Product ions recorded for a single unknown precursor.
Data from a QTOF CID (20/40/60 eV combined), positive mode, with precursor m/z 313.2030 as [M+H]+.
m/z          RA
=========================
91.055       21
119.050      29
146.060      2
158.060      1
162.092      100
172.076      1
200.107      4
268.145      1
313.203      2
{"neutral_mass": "312.1950", "precursor_ion": "C18H25N4O+", "fragments": "162.092 C10H12NO+; 119.050 C8H7O+; 91.055 C7H7+", "diagnostic_ions": "91.055 = benzyl/tropylium", "formula": "C18H24N4O", "rdbe": "9", "groups": "amide; tertiary amine; benzene ring; piperidine; pyrazole", "smiles": "CN(C)Cc1ccccc1C(=O)N1CCCC(n2cccn2)C1"}
